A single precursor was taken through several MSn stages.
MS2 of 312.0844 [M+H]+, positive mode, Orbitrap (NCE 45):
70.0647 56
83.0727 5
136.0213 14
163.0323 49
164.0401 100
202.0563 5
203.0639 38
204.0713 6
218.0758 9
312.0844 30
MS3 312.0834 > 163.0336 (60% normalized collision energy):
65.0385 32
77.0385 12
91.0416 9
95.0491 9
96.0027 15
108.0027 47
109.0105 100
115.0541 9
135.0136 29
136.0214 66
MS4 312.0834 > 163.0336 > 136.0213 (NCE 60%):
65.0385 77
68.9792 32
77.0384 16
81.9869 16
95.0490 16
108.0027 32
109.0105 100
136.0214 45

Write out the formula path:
C13H18N3O2S2+ -(C5H11NO2S)-> C8H7N2S+ -(CHN)-> C7H6NS+
Formula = C13H17N3O2S2
Smiles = CN(C1CCN(c2nc3ccccc3s2)C1)S(C)(=O)=O
